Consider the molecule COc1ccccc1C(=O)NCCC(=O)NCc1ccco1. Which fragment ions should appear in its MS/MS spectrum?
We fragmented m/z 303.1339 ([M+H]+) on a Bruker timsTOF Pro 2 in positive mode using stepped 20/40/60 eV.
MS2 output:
77.039 22 C6H5+
79.055 2 C6H7+
81.034 10 C5H5O+
92.026 7 C6H4O+
135.045 100 C8H7O2+
164.072 5 C9H10NO2+
206.082 32 C11H12NO3+
CCS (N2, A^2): 174.1
